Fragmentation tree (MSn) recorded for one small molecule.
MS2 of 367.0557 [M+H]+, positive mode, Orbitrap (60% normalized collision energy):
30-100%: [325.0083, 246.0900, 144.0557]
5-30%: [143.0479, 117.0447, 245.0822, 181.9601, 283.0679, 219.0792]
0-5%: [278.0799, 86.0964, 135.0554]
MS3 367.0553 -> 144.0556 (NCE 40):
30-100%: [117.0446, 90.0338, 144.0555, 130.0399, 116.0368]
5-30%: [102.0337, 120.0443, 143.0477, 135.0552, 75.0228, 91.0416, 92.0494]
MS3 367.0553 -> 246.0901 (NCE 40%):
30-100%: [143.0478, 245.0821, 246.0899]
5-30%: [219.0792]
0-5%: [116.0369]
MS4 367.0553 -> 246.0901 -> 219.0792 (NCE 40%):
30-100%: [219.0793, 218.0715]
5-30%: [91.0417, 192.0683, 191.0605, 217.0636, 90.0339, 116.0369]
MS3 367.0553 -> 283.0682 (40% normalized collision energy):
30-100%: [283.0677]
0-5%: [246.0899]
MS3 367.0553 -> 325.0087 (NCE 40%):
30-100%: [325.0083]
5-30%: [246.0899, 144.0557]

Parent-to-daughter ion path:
C18H16BrN4+ -(C3H6Br)-> C15H10N4+ -(CHN)-> C14H9N3+
C18H16BrN4+ -(C3H6)-> C15H10BrN4+
Formula	C18H15BrN4
Smiles	c1cccc2nc3nc(-c4ccc(Br)cc4)n(CCC)c3nc12
